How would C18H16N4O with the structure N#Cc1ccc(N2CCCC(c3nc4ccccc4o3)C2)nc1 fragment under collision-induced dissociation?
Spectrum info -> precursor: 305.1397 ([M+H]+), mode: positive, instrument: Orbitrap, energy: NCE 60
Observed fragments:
MZ:
67.054, 120.044, 132.044, 132.055, 141.069, 143.073, 146.059, 146.071, 158.059, 158.071, 158.096, 160.075, 168.080, 170.060, 171.068, 172.075, 174.091, 184.075, 186.091, 186.105
Relative:
7, 9, 12, 11, 4, 5, 5, 17, 6, 7, 15, 47, 5, 13, 22, 8, 4, 4, 100, 28
annotation:
C5H7+, C7H6NO+, C8H6NO+, C7H6N3+, -, C10H9N+, C9H8NO+, C8H8N3+, C10H8NO+, C9H8N3+, C11H12N+, C10H10NO+, C12H10N+, C11H8NO+, -, C11H10NO+, C11H12NO+, C12H10NO+, C12H12NO+, -
